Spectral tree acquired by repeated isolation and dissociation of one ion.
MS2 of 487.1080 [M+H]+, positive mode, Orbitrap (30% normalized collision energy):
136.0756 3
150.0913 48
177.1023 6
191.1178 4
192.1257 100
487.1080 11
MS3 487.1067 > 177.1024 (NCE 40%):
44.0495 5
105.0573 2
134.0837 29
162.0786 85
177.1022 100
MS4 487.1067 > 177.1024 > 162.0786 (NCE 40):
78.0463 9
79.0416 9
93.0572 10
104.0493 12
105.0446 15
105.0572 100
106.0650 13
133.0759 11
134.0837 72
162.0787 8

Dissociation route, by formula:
C20H22F3N4O3S2+ -(C10H9F3N2O2S2)-> C10H13N2O+ -(CH3)-> C9H10N2O+
Molecular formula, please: C20H21F3N4O3S2
Identity: 1-(3-METHOXYPHENYL)-4-({2-METHYL-5-[5-(TRIFLUOROMETHYL)-1H-PYRAZOL-3-YL]THIOPHEN-3-YL}SULFONYL)PIPERAZINE
Structure, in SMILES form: COc1cccc(N2CCN(S(=O)(=O)c3cc(-c4cc(C(F)(F)F)[nH]n4)sc3C)CC2)c1
